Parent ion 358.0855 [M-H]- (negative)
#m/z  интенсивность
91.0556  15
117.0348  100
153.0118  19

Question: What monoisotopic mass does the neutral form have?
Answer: 359.0924
Question: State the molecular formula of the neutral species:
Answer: C19H18ClNO4
Question: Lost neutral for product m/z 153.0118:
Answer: C11H11NO3
Question: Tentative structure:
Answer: O=C(O)c1ccc(CC(=O)N2CCOC(c3cccc(Cl)c3)C2)cc1
Question: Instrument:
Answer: Bruker timsTOF Pro 2
Question: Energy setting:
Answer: 60 eV
Question: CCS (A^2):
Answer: 186.3
